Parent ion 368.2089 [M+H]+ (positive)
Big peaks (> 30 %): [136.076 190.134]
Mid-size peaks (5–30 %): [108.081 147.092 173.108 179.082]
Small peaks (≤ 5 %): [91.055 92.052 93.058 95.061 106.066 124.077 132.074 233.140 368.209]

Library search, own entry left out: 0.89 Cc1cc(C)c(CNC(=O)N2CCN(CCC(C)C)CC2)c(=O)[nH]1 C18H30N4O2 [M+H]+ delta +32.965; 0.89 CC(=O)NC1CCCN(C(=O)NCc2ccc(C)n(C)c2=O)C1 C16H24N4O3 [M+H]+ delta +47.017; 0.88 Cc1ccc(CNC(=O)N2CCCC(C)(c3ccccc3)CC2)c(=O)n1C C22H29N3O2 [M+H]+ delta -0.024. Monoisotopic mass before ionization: 367.2008. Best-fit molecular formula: C20H25N5O2. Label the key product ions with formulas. 190.134 C11H16N3+; 179.082 C9H11N2O2+; 136.076 C8H10NO+. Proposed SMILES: Cc1cc(C)c(CNC(=O)N2C3C=C(c4ccnn4C)CC2CC3)c(=O)[nH]1. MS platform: Bruker timsTOF Pro 2. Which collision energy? stepped 20/40/60 eV. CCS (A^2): 192.2.
